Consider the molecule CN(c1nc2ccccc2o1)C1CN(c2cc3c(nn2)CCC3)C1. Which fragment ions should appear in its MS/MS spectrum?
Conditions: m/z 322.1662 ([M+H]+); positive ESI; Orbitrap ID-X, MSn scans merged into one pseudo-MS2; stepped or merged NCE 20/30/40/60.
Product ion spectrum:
{56.049 ... 20 [C3H6N+]; 65.038 ... 41; 92.049 ... 60 [C6H6N+]; 119.060 ... 58 [C7H7N2+]; 133.076 ... 64 [C8H9N2+]; 145.063 ... 25 [C8H7N3+]; 146.071 ... 44 [C8H8N3+]; 173.095 ... 30 [C10H11N3+]; 174.102 ... 1000 [C10H12N3+]; 187.086 ... 71 [C11H11N2O+]; 279.124 ... 20 [C16H15N4O+]; 291.124 ... 20 [C17H15N4O+]; 322.166 ... 102 [C18H20N5O+]}
